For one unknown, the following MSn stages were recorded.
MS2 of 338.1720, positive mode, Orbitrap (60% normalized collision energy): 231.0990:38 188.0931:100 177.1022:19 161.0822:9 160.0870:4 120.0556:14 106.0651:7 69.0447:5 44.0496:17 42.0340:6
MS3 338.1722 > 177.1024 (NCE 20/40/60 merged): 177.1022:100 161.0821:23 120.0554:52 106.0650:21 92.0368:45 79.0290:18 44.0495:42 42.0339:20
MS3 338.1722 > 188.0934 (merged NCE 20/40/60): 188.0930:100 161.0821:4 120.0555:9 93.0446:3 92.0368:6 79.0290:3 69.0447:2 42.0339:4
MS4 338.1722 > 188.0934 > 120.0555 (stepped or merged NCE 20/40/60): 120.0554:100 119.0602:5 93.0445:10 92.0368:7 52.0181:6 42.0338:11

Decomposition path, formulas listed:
C17H20N7O+ -(C7H7N5)-> C10H13N2O+
C17H20N7O+ -(C8H10N2O)-> C9H10N5+ -(C3H4N2)-> C6H6N3+
{"adduct": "[M+H]+", "formula": "C17H19N7O", "smiles": "Cc1ccc(NC(=O)NCCNc2ccc(-n3cccn3)nn2)cc1"}
